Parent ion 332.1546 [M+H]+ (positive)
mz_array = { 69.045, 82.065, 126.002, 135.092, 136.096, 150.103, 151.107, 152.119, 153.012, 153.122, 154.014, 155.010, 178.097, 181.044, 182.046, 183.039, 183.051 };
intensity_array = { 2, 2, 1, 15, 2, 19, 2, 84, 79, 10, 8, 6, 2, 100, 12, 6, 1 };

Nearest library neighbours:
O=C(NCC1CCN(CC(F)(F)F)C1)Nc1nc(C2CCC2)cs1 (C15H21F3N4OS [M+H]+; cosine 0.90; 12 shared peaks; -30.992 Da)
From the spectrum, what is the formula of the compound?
C16H21N5OS
Molecular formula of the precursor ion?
C16H22N5OS+
Which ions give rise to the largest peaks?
181.044 C8H9N2OS+; 153.012 C6H5N2OS+; 152.119 C8H14N3+; 150.103 C8H12N3+; 135.092 C8H11N2+
Anyone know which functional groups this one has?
urea, piperidine, imidazole, thiazole
Output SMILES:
O=C(Nc1nc(C2CCC2)cs1)N1CCC(c2ncc[nH]2)CC1
Instrument:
Bruker timsTOF Pro 2
Which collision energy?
40 eV
Collision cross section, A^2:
180.8
